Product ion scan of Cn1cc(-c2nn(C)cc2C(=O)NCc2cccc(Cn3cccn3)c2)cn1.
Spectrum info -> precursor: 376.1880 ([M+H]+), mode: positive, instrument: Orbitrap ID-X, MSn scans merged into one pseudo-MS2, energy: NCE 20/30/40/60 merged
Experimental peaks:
      m/e    Height
  42.0338      0.07
  91.0541      0.06
 105.0698      0.12
 118.0650      0.09
 120.0555      0.05
 148.0504      0.11
 157.0509      0.02
 162.0661      0.04
 163.0978      0.03
 175.0615      0.09
 187.0615      0.02
 189.0770      1.00
 195.0917      0.03
 263.1292      0.10
 265.1448      0.05
 279.1243      0.03
 280.1559      0.03
 291.1242      0.08
 308.1507      0.15
 376.1877      0.07
